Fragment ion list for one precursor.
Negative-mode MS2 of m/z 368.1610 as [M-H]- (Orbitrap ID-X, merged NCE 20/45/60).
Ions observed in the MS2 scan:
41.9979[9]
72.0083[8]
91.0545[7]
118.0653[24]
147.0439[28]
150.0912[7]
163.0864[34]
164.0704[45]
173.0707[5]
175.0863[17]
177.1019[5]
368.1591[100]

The [M-H]- assignment implies a neutral mass of 368.1610 + 1.0073 = 369.1683 Da.
Searched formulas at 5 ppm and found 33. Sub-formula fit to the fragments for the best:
C15H24ClN7O2 +0.7 ppm, 100%
C14H24N7O3P +1.2 ppm, 100%
C20H23N3O4 -1.6 ppm, 100%
C13H20FN9O3 +2.6 ppm, 100%
Tied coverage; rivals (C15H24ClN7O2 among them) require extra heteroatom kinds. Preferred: C20H23N3O4, -1.6 ppm, RDBE 11.
How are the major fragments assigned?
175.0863 C10H11N2O-, loss of C10H11NO3
164.0704 C9H10NO2-, loss of C11H12N2O2
163.0864 C9H11N2O-, loss of C11H11NO3
118.0653 C8H8N-, loss of C12H14N2O4
91.0545 C7H7-, loss of C13H15N3O4
72.0083 C2H2NO2-, loss of C18H20N2O2
41.9979 CNO-, loss of C19H22N2O3; cyanate
Structural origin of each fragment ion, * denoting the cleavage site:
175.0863 *Cn1nc2c(cc1=O)CCCCC2
164.0704 *NC(Cc1ccccc1)C(=O)O
163.0864 *n1nc2c(cc1=O)CCCCC2
118.0653 *NC(*)Cc1ccccc1
The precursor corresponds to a C20H23N3O4 species with structure c1cccc(CC(NC(=O)Cn2nc3c(cc2=O)CCCCC3)C(=O)O)c1.
